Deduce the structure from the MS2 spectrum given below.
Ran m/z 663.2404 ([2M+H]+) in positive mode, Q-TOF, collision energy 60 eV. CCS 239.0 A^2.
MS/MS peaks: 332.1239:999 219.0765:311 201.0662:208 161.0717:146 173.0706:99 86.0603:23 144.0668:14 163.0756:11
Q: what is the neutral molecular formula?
C16H17N3O5
Assigned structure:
Cc1cccc2c(=O)n(CC(=O)N3CCOCC3C(=O)O)cnc12
